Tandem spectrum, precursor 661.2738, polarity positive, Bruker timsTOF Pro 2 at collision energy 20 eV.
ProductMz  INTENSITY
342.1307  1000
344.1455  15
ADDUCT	[2M+Na]+
FORMULA	C17H21NO5
FRAGMENTS	342.1307 C17H21NNaO5+
